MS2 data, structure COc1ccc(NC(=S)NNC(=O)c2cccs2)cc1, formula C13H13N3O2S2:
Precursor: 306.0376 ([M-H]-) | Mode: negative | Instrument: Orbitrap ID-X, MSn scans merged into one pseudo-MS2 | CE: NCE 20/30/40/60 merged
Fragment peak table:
(41.9984,11) <CNO->
(49.0082,10)
(56.9803,10)
(57.0092,38) <CHN2O->
(68.9804,11)
(82.9960,91) <C4H3S->
(93.9883,2) <C5H2S->
(94.9961,49) <C5H3S->
(107.9915,2) <C5H2NS->
(123.0022,8) <C5H3N2S->
(132.0329,100)
(134.0248,8)
(141.0125,96) <C5H5N2OS->
(147.0563,19)
(150.9972,52)
(173.0231,3)
(182.9686,2) <C6H3N2OS2->
(257.0263,26)
(272.0499,32)
(306.0378,5) <C13H12N3O2S2->
